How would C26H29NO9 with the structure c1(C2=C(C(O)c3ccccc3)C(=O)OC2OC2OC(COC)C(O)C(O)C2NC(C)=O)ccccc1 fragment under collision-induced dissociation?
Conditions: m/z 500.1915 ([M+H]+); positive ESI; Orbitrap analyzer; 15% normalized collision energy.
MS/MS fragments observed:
strong (>30%): 218.1029 [C9H16NO5+] 200.0922 [C9H14NO4+]
medium (5-30%): 249.0917 [C17H13O2+] 182.0817 [C9H12NO3+]
weak (<5%): 464.1713 [C26H26NO7+] 265.0864 [C17H13O3+] 141.0549 [C7H9O3+] 126.0551 [C6H8NO2+]
